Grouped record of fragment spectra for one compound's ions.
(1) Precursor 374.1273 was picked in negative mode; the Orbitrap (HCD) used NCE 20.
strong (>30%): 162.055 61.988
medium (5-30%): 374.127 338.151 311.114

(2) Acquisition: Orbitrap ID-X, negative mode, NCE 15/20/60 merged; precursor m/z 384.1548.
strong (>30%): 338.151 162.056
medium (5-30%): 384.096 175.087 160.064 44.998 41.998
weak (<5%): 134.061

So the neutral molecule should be 339.1579 from 374.1273 as [M+Cl]-, 339.1566 from 384.1548 as [M+HCOO]-.
Give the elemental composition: C19H21N3O3
Identify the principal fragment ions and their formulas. from the [M+Cl]- precursor, 338.151 C19H20N3O3-, 162.055 C9H8NO2-
Compound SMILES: CN1C(=O)CCc2cc(NC(=O)NCC(O)c3ccccc3)ccc21
